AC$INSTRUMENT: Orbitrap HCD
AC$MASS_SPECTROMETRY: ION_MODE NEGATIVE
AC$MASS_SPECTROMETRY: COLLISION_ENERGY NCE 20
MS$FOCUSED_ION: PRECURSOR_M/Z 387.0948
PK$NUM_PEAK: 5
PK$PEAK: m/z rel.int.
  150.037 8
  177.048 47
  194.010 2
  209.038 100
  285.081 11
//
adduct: [M-H]-
formula: C18H20N4O2S2
fragments: 209.038 C9H9N2O2S-, 177.048 C9H9N2S-, 150.037 C8H8NS-
smiles: CCC(Sc1nc(=O)cc(C)[nH]1)C(=O)Nc1sc2c(c1C#N)CCCC2
